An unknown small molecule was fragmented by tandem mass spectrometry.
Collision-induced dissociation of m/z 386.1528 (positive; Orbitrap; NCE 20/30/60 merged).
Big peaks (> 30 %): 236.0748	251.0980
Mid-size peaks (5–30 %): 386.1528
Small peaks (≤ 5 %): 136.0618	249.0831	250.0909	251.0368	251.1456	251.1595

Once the [M+H]+ adduct is accounted for, M = 386.1528 - 1.0073 = 385.1455 Da.
Taking C21H16FN7 from the 54 candidates at 5 ppm (+1.0 ppm error, RDBE 17).
Proposed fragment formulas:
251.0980 C16H12FN2+, loss of C5H5N5
236.0748 C15H9FN2+, loss of C6H8N5
Annotation: CC(Nc1ncnc2nc[nH]c12)c1cc2ccc(F)cc2nc1-c1ccccn1, C21H16FN7
